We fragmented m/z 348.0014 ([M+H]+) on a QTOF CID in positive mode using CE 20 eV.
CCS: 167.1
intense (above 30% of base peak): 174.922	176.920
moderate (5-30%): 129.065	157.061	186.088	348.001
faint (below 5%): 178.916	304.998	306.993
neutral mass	346.9939
precursor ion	C11H15BrN3O3S+
fragments	186.088 C7H12N3O3+; 174.922 C5H4BrS+; 157.061 C6H9N2O3+; 129.065 C5H9N2O2+
formula	C11H14BrN3O3S
rdbe	6
groups	amide; urea; morpholine; thiophene; aryl bromide
smiles	NC(=O)C1CN(C(=O)NCc2cc(Br)cs2)CCO1
